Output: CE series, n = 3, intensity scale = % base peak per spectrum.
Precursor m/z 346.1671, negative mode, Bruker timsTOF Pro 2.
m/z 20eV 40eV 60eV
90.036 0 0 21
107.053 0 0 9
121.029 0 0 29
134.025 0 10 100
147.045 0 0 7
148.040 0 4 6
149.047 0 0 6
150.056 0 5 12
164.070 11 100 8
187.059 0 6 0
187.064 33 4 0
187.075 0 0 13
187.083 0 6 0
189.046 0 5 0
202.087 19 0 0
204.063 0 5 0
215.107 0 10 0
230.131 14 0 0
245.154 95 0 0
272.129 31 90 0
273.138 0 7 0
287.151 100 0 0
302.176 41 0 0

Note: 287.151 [C17H21NO3-] is the top peak at low CE, replaced by 134.025 [C7H4NO2-] once the energy is high.
What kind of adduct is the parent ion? [M-H]-. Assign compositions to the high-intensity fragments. 302.176 C18H24NO3-, 287.151 C17H21NO3-, 272.129 C16H18NO3-, 202.087 C12H12NO2-, 187.064 C11H9NO2-, 164.070 C9H10NO2-, 150.056 C8H8NO2-, 134.025 C7H4NO2-. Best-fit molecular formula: C19H25NO5. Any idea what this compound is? 2-{[(2,4-dimethoxyphenyl)methyl](methyl)carbamoyl}spiro[3.3]heptane-2-carboxylic acid. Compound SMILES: COc1ccc(CN(C)C(=O)C2(C(=O)O)CC3(CCC3)C2)c(OC)c1.
